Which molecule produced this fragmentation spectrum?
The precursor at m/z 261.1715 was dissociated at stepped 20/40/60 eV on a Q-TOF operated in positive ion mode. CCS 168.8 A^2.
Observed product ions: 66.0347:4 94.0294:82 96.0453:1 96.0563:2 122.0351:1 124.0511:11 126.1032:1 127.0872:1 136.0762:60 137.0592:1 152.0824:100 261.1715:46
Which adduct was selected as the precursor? [M+H]+
MolecularFormula: C14H20N4O
SMILES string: c1(NC(=O)c2cccn2C(C)C)cc(CC)nn1C
